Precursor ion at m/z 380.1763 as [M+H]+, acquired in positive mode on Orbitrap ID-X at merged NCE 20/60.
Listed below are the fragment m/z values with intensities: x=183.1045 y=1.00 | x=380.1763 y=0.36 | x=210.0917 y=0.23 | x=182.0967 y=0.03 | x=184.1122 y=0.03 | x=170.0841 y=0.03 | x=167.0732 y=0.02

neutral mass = 379.1685
precursor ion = C25H22N3O+
fragments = 210.0917 C14H12NO+; 183.1045 C13H13N+; 182.0967 C13H12N+
formula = C25H21N3O
rdbe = 17
class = Phenylpyridines
groups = amide; benzene ring; pyridine
smiles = Cc1cc(-c2ccc(CC(=O)Nc3ccc(-c4cccnc4)cc3)cc2)ccn1
name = Wnt-C59
